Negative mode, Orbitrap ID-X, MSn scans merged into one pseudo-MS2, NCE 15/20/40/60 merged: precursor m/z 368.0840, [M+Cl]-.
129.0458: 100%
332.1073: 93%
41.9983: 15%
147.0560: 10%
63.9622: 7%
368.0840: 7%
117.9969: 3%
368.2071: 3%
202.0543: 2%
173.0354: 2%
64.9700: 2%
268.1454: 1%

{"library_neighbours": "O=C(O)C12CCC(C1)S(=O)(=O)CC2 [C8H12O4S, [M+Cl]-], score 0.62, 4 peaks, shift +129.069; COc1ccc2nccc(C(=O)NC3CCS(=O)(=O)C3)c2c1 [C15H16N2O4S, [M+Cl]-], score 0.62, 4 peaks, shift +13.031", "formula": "C16H19N3O3S", "precursor_ion": "C16H19ClN3O3S-", "rdbe": "9", "groups": "amide; sulfone; pyridine", "smiles": "CC1(C)CC(NC(=O)c2ccnc3ccncc23)CCS1(=O)=O"}
